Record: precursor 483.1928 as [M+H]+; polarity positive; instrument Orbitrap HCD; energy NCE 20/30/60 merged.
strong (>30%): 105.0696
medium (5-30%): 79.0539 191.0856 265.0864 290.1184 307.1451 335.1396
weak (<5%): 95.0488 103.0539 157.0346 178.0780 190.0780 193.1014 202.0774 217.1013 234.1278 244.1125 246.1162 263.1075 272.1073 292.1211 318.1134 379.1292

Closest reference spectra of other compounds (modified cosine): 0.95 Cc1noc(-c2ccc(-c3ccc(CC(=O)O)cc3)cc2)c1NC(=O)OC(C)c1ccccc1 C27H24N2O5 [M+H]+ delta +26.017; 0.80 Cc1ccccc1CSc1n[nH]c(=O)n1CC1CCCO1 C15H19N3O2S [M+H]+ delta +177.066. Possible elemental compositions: C12H33ClFN10O3PS (-2.6 ppm), C29H26N2O5 (+2.8 ppm), C20H28F5N4O2P (-3.1 ppm), C16H35ClN2O12 (-4.8 ppm); 156 CHNOPSFCl formulas within 5 ppm. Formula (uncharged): C29H26N2O5. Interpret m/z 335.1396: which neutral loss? C9H8O2. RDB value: 18. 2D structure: c1(C)noc(-c2ccc(-c3ccc(C4(C(=O)O)CC4)cc3)cc2)c1NC(=O)OC(C)c1ccccc1.
